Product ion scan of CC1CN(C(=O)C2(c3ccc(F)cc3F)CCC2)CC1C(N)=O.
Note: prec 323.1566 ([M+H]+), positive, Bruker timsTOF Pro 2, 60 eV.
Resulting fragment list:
99.024:3 119.030:13 127.036:100[C7H5F2+] 139.036:28[C8H5F2+] 147.036:4 147.061:3[C10H8F+] 152.044:5[C9H6F2+] 167.068:5[C10H9F2+]
CCS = 168.7
